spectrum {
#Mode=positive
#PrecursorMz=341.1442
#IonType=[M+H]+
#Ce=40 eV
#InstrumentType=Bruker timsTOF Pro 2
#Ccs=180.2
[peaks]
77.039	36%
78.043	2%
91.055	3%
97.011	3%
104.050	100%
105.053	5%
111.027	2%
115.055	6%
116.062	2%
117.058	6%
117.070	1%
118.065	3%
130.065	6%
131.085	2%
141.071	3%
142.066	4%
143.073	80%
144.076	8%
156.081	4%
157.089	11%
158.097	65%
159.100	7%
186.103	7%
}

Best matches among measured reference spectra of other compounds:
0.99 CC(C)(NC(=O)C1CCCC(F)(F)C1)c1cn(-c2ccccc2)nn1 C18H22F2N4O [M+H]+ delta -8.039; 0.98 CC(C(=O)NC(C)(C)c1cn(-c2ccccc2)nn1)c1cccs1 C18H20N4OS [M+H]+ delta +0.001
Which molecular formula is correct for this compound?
C18H20N4OS
Formula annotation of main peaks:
186.103 C11H12N3+, 77.039 C6H5+
What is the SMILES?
CC(C)(NC(=O)CCc1ccsc1)c1cn(-c2ccccc2)nn1
